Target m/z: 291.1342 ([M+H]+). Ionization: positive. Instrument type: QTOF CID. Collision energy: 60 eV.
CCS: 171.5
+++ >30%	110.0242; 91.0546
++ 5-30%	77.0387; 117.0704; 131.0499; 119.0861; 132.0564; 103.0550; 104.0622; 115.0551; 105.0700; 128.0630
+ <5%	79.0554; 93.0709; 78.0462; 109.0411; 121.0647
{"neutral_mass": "290.1267", "fragments": "110.0242 C5H4NO2+; 91.0546 C7H7+; 77.0387 C6H5+", "diagnostic_ions": "77.0387 = phenyl", "formula": "C15H18N2O4", "smiles": "Cc1cccc(OCC(O)CNC(=O)c2cc(C)on2)c1"}
